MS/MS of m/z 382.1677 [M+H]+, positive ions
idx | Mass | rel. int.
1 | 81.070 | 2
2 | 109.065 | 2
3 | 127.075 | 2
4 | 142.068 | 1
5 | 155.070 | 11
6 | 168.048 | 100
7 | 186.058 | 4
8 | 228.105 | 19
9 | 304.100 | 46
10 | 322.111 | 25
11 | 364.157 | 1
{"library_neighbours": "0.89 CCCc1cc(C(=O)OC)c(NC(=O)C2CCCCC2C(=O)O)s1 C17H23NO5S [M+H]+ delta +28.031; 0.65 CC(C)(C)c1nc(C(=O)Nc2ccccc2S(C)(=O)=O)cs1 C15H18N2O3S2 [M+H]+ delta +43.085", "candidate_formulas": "C12H21F6N5O2 (+1.3 ppm), C19H27NO5S (-1.5 ppm), C16H29Cl2F4N (-2.3 ppm), C15H21ClFN9 (+3.1 ppm), C10H27ClF2N7O2P (-4.3 ppm); 40 CHNOPSFCl formulas within 5 ppm", "formula": "C19H27NO5S", "smiles": "C1CCC(C(=O)O)C(C(=O)Nc2sc(C)c(CC)c2C(=O)OC(C)C)C1", "name": "2-({[4-ethyl-3-(isopropoxycarbonyl)-5-methyl-2-thienyl]amino}carbonyl)cyclohexanecarboxylic acid", "instrument": "Orbitrap ID-X", "collision_energy": "20% (normalized)"}
